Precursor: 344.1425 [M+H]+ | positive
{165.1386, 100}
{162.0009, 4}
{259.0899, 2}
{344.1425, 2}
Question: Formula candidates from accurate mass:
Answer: C10H17N9O5 (-0.1 ppm), C18H21N3O2S (-0.7 ppm), C15H25ClF3NS (+1.1 ppm), C13H22ClN7S (+1.8 ppm); 27 CHNOPSFCl formulas within 5 ppm
Question: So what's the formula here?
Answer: C18H21N3O2S
Question: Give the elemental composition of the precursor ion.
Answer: C18H22N3O2S+
Question: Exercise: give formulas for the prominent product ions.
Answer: 165.1386 C10H17N2+, 162.0009 C8H4NOS+
Question: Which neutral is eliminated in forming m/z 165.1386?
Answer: C8H5NO2S
Question: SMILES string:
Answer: O=C1CCCN1CC1CCCCN1C(=O)c1ccc2scnc2c1
Question: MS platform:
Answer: Orbitrap ID-X
Question: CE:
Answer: 20% (normalized)
